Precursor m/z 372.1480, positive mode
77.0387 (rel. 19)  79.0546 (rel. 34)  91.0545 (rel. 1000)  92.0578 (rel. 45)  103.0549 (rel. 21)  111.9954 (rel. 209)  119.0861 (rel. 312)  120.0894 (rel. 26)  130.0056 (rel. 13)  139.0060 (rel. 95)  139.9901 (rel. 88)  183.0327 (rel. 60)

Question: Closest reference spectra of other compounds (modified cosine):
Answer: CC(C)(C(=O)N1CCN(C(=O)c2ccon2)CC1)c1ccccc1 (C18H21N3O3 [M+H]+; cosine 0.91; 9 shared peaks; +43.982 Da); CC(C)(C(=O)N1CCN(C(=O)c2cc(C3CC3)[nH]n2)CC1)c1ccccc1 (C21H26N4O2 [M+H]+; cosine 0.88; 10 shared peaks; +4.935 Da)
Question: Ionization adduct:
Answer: [M+H]+
Question: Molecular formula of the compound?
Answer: C20H22ClN3O2
Question: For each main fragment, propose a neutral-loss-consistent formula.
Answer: 183.0327 C8H8ClN2O+, 139.9901 C6H3ClNO+, 139.0060 C6H4ClN2+, 119.0861 C9H11+, 111.9954 C5H3ClN+, 79.0546 C6H7+
Question: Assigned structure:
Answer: c1ccccc1C(C)(C)C(=O)N1CCN(C(=O)c2ccc(Cl)cn2)CC1
Question: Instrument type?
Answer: Bruker timsTOF Pro 2
Question: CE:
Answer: 60 eV
Question: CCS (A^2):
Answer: 184.3
